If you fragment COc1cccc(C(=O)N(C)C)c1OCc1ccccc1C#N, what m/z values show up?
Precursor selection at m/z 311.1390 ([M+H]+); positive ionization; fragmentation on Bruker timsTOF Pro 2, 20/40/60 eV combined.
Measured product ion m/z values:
MID-SIZE PEAKS (5–30 %): 89.039 [C7H5+],121.029 [C7H5O2+],122.037 [C7H6O2+],195.083 [C14H11O+],251.059,311.140 [C18H19N2O3+]
BIG PEAKS (> 30 %): 116.050 [C8H6N+],266.082 [C16H12NO3+]
CCS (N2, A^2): 164.8
